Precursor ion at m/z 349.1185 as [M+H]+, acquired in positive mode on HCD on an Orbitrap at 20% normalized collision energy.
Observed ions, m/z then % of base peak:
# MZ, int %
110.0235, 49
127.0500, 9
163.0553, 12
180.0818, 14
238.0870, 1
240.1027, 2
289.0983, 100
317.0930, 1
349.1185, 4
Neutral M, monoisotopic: 348.1121
Precursor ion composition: C17H18FN2O5+
Name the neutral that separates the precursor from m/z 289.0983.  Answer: C2H4O2
Candidate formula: C17H17FN2O5
Equivalents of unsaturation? 10
Moieties: ester, amide, methoxy, benzene ring, pyrrolidine, aryl fluoride
Structure, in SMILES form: COC(=O)C1CC(Oc2ccccc2F)CN1C(=O)c1cc(C)on1
